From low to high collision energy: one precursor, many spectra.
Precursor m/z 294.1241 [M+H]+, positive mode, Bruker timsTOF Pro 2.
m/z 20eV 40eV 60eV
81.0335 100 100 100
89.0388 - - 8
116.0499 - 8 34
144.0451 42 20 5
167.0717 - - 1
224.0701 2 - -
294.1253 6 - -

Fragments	144.0451 C9H6NO+; 116.0499 C8H6N+; 81.0335 C5H5O+
Formula	C17H15N3O2
Smiles	N#CCCN(Cc1ccco1)C(=O)c1ccc2cc[nH]c2c1
